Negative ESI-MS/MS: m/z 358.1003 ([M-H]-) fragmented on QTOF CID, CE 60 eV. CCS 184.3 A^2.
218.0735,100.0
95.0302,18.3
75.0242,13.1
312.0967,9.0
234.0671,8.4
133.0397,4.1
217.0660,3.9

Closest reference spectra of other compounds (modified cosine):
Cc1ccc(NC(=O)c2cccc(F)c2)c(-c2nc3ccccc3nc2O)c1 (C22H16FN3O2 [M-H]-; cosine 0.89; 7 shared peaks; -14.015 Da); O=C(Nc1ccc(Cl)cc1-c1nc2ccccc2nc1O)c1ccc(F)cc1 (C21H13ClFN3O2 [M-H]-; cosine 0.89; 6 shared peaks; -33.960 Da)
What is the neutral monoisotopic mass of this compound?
359.1070
Determine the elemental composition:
C21H14FN3O2
MS2 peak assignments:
312.0967 C20H11FN3-; 95.0302 C6H4F-; 75.0242 C6H3-
Structural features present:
amide; benzene ring; aryl fluoride
Suggested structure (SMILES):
c1ccc(F)cc1C(=O)Nc1ccccc1-c1nc2ccccc2[nH]c1=O
